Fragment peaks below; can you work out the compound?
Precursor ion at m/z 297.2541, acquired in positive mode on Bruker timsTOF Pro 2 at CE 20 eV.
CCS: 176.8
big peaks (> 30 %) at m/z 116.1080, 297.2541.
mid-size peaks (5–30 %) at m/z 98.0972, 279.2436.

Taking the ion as [M+H]+, the neutral mass is 297.2541 - 1.0073 = 296.2468 Da.
How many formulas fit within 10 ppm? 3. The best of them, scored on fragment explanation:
C17H32N2O2 +1.5 ppm, 100%
C10H29FN8O +6.7 ppm, 90%
C15H31F3N2 +9.8 ppm, 0%
Formula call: C17H32N2O2 | +1.5 ppm | RDBE 3
Observed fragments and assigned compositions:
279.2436 C17H31N2O+, loss of water (H2O)
116.1080 C6H14NO+, loss of C11H19NO
98.0972 C6H12N+, loss of C11H21NO2
These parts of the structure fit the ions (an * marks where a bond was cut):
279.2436 *C1CC(CN(C)C(=O)NCC2(CC(C)C)CCCC2)C1
116.1080 *N(C)CC1CC(O)C1
Solution: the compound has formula C17H32N2O2 and SMILES CC(C)CC1(CNC(=O)N(C)CC2CC(O)C2)CCCC1.
